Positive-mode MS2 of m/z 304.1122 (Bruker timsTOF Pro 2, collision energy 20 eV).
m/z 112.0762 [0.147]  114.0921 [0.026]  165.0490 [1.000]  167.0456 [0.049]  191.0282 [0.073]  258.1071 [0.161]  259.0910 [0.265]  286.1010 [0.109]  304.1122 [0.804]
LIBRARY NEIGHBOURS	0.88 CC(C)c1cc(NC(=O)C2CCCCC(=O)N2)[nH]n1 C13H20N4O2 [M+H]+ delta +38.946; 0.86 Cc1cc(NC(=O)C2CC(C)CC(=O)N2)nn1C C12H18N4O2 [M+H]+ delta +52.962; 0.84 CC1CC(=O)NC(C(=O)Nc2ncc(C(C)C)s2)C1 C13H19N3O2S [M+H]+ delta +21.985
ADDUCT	[M+H]+
FORMULA	C15H17N3O2S
FRAGMENTS	286.1010 C15H16N3OS+; 259.0910 C14H15N2OS+; 258.1071 C14H16N3S+; 165.0490 C8H9N2S+; 112.0762 C6H10NO+
GROUPS	amide, lactam, benzene ring, thiazole
SMILES	Cc1ccc2nc(NC(=O)C3CCCCC(=O)N3)sc2c1
NAME	N-(6-methyl-1,3-benzothiazol-2-yl)-7-oxoazepane-2-carboxamide
